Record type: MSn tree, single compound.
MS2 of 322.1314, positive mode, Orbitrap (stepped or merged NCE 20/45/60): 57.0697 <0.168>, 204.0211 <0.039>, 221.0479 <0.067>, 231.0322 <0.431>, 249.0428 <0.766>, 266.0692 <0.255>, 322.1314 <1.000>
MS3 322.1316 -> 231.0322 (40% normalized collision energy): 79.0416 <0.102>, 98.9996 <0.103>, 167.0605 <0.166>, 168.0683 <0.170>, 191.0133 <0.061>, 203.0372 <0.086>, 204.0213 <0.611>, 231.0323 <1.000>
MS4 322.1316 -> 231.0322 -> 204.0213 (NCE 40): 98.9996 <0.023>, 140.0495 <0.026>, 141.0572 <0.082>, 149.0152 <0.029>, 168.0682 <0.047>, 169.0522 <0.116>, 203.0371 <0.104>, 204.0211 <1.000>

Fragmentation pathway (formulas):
C16H21ClN3O2+ -(C4H13NO)-> C12H8ClN2O+ -(CHN)-> C11H7ClNO+
adduct: [M+H]+
formula: C16H20ClN3O2
smiles: c1cc(Cl)cc2oc(N3CCC(C(=O)NC(C)(C)C)C3)nc12
name: N-tert-butyl-1-(6-chloro-1,3-benzoxazol-2-yl)pyrrolidine-3-carboxamide
